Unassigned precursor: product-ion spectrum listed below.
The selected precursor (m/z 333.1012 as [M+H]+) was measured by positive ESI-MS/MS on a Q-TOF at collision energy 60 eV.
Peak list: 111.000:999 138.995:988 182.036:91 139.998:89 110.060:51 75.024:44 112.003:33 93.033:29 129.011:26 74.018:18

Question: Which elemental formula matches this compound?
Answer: C17H17ClN2O3
Question: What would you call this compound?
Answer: 3-chloro-N-[2-(3-acetamidophenoxy)ethyl]benzamide
Question: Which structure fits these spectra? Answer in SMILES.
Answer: c1(C(=O)NCCOc2cccc(NC(C)=O)c2)cccc(Cl)c1
